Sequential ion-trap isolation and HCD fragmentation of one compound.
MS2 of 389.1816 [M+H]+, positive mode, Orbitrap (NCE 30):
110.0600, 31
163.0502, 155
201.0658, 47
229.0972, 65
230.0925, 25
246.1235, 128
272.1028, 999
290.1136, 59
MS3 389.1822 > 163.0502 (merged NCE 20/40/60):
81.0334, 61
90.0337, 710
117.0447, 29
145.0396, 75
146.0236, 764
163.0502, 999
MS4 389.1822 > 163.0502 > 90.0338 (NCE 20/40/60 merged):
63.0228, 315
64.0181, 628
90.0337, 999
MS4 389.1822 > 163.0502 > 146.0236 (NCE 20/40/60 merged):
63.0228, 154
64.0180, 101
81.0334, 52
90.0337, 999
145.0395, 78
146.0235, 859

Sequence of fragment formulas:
C19H25N4O5+ -(C11H18N2O3)-> C8H7N2O2+ -(C2H3NO2)-> C6H4N+
C19H25N4O5+ -(C11H18N2O3)-> C8H7N2O2+ -(H3N)-> C8H4NO2+
So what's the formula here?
C19H24N4O5
Connectivity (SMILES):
CCOC(=O)C(C)NC(=O)N1CCC(n2c(=O)[nH]c3ccccc3c2=O)CC1
Known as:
ethyl 2-(4-(2,4-dioxo-1,2-dihydroquinazolin-3(4H)-yl)piperidine-1-carboxamido)propanoate
